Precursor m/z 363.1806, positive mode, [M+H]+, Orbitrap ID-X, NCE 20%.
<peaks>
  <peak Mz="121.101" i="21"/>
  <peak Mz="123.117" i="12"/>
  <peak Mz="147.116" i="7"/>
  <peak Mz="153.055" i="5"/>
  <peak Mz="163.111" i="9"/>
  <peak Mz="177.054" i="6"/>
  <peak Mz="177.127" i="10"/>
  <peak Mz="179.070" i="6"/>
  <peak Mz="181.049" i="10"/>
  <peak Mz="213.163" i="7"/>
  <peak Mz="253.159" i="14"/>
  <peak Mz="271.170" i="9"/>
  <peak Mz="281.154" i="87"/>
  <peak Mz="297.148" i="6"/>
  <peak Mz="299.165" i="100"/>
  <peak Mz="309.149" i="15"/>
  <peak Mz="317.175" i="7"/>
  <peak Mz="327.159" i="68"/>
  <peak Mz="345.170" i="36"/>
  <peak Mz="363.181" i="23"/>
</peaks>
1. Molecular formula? C20H26O6
2. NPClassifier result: Terpenoids; Diterpenoids; Secokaurane diterpenoids
3. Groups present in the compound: lactone, ketone, alcohol
4. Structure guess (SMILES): C=C1C(=O)C23CC1CC(O)C2C12COC(O)C1C(C)(C)CCC2OC3=O
5. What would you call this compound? Nodosin
